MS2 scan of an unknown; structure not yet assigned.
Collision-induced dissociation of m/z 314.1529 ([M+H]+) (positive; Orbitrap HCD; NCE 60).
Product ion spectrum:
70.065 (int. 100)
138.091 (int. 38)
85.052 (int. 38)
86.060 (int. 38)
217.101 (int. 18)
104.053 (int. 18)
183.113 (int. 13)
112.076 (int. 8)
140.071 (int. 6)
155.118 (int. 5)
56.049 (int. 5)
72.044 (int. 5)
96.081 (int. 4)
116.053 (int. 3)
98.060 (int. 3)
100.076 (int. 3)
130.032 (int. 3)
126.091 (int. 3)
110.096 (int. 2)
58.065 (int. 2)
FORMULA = C14H23N3O3S
GROUPS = amide; lactam; tertiary amine; thioether; morpholine
SMILES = O=C1NCCCC1N1CCOC(C(=O)N2CCSCC2)C1
